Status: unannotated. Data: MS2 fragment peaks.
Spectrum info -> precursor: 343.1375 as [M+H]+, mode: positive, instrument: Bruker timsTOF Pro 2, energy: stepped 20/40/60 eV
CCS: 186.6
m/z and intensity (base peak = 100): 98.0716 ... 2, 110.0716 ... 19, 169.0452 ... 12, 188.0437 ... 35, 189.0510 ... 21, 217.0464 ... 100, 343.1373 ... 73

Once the [M+H]+ adduct is accounted for, M = 343.1375 - 1.0073 = 342.1302 Da.
Candidate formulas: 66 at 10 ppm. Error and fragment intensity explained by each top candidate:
C13H14N10O2 +0.3 ppm, 100%
C13H22N6OS2 +1.7 ppm, 100%
C18H16F2N4O +2.9 ppm, 100%
C12H18N6O6 +4.2 ppm, 100%
The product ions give C18H16F2N4O and C13H14N10O2 the same support; formula: C18H16F2N4O (+2.9 ppm, RDBE 12).
Peak-by-peak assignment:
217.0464 C13H7F2O+, loss of C5H10N4
189.0510 C12H7F2+, loss of C6H10N4O
188.0437 C12H6F2+, loss of C6H11N4O
169.0452 C12H6F+, loss of C6H11FN4O
110.0716 C5H8N3+, loss of C13H9F2NO
Bond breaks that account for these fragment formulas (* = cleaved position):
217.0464 *C(=O)c1ccc(-c2ccc(F)cc2)cc1F
189.0510 *c1ccc(-c2ccc(F)cc2)cc1F
188.0437 *c1ccc(-c2ccc(F)cc2)cc1F
110.0716 *Cc1nnc(C)n1C
The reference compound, Cc1nnc(CNC(=O)c2ccc(-c3ccc(F)cc3)cc2F)n1C, has the formula C18H16F2N4O.
